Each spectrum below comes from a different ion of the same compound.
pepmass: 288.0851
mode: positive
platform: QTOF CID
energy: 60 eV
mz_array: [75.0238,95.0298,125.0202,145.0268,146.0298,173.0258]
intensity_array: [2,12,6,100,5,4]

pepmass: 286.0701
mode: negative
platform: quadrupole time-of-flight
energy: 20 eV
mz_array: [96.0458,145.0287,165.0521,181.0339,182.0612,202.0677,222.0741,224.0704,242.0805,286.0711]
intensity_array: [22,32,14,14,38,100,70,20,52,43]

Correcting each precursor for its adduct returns 287.0778 from 288.0851 as [M+H]+; 287.0774 from 286.0701 as [M-H]-.
1. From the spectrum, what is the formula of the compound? C13H12F3NO3
2. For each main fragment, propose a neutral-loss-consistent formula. from the [M+H]+ precursor, 145.0268 C7H4F3+, 125.0202 C7H3F2+
3. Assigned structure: OC(=O)CN(CC=C)C(=O)c1cccc(C(F)(F)F)c1
4. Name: 2-[N-(prop-2-en-1-yl)-1-[3-(trifluoromethyl)phenyl]formamido]acetic acid
